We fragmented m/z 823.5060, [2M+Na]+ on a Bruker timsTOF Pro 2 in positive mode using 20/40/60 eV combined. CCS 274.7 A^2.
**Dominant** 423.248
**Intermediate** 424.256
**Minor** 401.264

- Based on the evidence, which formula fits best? C21H32N6O2
- Ion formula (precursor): C42H64N12NaO4+
- Double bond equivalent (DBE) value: 9
